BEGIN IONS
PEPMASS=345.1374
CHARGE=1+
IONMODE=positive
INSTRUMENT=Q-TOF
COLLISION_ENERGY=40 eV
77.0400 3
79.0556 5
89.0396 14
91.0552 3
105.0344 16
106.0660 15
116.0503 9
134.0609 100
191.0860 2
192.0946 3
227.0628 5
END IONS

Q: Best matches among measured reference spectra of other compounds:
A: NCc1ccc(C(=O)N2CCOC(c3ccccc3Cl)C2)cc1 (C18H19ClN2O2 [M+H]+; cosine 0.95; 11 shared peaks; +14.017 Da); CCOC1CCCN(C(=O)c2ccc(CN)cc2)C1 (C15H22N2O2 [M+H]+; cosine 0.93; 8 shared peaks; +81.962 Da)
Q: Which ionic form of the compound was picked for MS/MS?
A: [M+H]+
Q: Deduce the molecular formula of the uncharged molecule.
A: C19H21ClN2O2
Q: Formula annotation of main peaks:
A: 134.0609 C8H8NO+, 116.0503 C8H6N+, 106.0660 C7H8N+, 105.0344 C7H5O+, 89.0396 C7H5+
Q: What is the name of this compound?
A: 1-{4-[2-(2-chlorophenyl)-5-methylmorpholine-4-carbonyl]phenyl}methanamine
Q: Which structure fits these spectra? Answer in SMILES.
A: CC1COC(c2ccccc2Cl)CN1C(=O)c1ccc(CN)cc1
